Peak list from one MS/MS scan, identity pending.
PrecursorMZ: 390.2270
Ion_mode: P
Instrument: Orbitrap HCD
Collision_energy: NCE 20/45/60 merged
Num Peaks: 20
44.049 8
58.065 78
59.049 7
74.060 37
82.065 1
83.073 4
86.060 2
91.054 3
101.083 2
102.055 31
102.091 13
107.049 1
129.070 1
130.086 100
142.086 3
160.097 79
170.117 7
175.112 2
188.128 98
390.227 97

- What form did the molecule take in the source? [M]+
- Molecular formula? C22H32NO5+
- Record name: Sofpironium
- Report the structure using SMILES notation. CCOC(=O)C[N+]1(C)CCC(OC(=O)C(O)(c2ccccc2)C2CCCC2)C1
